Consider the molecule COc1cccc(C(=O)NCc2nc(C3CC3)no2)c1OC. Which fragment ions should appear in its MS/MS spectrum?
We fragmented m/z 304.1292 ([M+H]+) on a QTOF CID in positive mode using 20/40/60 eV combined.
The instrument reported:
```text
165.055(1000) <C9H9O3+>
150.032(75) <C6H4N3O2+>
122.037(260) <C5H4N3O+>
121.029(141) <C7H5O2+>
92.026(24) <C4H2N3+>
77.039(93) <C6H5+>
```
CCS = 171.3
